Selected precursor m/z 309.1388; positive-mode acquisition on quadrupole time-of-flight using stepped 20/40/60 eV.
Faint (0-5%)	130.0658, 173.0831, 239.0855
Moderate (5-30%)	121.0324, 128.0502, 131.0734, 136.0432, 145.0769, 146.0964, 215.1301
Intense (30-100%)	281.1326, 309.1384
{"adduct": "[M+H]+", "formula": "C14H20N4O2S", "groups": "benzene ring", "smiles": "CCS(=O)(=O)CCn1nnc(-c2ccc(C(C)C)cc2)n1"}
